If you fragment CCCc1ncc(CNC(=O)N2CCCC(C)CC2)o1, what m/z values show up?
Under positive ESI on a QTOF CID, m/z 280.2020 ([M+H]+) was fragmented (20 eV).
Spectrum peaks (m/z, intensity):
84.081,10 [C5H10N+]
97.040,6 [C4H5N2O+]
97.101,7 [C7H13+]
98.097,4 [C6H12N+]
112.113,3 [C7H14N+]
114.128,19 [C7H16N+]
123.092,3 [C7H11N2+]
140.107,91 [C8H14NO+]
167.082,19 [C8H11N2O2+]
193.134,11
210.160,18 [C11H20N3O+]
280.202,100 [C15H26N3O2+]
